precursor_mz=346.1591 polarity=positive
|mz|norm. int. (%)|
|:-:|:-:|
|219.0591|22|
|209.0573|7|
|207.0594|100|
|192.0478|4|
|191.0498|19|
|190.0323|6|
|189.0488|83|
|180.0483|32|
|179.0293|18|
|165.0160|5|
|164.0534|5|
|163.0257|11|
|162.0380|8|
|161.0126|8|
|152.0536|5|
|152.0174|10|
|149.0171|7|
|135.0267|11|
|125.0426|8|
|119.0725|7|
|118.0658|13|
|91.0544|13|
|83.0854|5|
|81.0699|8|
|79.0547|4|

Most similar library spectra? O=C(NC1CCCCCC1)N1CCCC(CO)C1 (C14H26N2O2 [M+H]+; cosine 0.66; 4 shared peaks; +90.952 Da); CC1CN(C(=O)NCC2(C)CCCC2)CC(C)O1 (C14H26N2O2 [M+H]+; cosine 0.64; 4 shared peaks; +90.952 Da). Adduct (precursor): [M+H]+. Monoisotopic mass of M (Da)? 345.1511. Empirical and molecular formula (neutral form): C18H23N3O2S. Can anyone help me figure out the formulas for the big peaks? 219.0591 C11H11N2OS+, 207.0594 C10H11N2OS+, 190.0323 C10H8NOS+, 189.0488 C10H9N2S+, 179.0293 C8H7N2OS+, 149.0171 C7H5N2S+, 83.0854 C6H11+, 81.0699 C6H9+. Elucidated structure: O=C(COc1ncnc2sc3c(c12)CCCC3)NC1CCCCC1. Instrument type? Bruker timsTOF Pro 2. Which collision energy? 60 eV. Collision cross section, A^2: 191.3.
